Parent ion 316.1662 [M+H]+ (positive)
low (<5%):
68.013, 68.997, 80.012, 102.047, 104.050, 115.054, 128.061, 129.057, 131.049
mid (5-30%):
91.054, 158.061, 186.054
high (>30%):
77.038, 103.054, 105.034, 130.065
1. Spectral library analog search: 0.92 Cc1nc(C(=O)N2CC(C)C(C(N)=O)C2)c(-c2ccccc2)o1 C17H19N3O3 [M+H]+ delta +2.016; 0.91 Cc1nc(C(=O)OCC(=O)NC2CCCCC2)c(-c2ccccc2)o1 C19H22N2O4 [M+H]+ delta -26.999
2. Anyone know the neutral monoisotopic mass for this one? 315.1583
3. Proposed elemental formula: C17H21N3O3
4. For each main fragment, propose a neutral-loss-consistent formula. 186.054 C11H8NO2+, 130.065 C9H8N+, 77.038 C6H5+
5. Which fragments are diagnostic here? 77.038 = phenyl
6. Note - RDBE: 9
7. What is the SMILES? CC(C)CNC(=O)CNC(=O)Cc1cc(-c2ccccc2)on1
8. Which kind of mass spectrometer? Bruker timsTOF Pro 2
9. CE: 60 eV
10. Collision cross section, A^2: 182.0
